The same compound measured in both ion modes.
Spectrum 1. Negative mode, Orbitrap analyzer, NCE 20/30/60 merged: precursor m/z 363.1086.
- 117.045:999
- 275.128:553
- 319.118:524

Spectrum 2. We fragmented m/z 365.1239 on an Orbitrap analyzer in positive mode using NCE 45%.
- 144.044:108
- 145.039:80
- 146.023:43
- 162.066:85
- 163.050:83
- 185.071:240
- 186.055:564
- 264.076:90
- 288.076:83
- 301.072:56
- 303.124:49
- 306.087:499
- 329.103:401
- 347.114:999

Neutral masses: 364.1159 from 363.1086 as [M-H]-, 364.1166 from 365.1239 as [M+H]+.
Write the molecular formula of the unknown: C19H16N4O4. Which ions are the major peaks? from the [M+H]+ precursor, 347.114 C19H15N4O3+, 329.103 C19H13N4O2+, 303.124 C18H15N4O+, 301.072 C17H9N4O2+, 288.076 C17H10N3O2+. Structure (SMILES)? Cc1cc(Nc2ccccc2C(=O)O)nc(Nc2ccc(C(=O)O)cc2)n1. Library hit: Bisanilinopyrimidine, 3k.
